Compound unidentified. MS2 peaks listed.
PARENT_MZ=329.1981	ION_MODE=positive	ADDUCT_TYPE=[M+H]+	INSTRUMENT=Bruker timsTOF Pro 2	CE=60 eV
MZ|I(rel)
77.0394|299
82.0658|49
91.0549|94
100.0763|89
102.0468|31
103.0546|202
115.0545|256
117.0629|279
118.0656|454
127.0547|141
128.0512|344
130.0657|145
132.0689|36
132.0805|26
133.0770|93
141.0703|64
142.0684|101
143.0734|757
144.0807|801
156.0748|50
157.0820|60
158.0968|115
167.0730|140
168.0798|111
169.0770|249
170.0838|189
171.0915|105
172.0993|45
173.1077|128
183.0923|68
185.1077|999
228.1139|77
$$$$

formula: C18H24N4O2
smiles: Cc1nn(-c2ccccc2)c(C)c1CNC(=O)C1NCCOC1C
